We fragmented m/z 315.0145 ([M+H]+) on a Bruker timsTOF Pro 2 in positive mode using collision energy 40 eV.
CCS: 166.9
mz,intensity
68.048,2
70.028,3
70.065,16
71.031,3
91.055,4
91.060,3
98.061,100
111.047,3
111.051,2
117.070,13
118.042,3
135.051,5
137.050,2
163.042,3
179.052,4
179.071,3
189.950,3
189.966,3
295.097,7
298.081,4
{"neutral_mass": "314.0066", "formula": "C12H12BrFN2O2", "precursor_ion": "C12H13BrFN2O2+", "groups": "amide, lactam, benzene ring, aryl fluoride, aryl bromide", "smiles": "CN1CC(C(=O)Nc2ccc(F)c(Br)c2)CC1=O", "name": "N-(3-bromo-4-fluorophenyl)-1-methyl-5-oxopyrrolidine-3-carboxamide"}
